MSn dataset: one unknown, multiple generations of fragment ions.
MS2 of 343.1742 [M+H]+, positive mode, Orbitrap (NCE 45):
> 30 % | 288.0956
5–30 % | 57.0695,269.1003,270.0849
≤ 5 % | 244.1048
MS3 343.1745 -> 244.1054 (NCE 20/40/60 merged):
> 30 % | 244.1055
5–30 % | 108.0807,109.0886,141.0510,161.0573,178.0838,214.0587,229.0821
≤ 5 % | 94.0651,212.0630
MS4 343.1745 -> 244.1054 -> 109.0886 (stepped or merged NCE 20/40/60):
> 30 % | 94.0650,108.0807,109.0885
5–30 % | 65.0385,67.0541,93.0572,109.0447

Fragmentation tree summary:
C16H22F3N4O+ -(C5H9NO)-> C11H13F3N3+
1. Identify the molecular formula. C16H21F3N4O
2. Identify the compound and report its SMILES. CC(C)CNC(=O)c1cc2nc(C(C)(C)C)cc(C(F)(F)F)n2n1
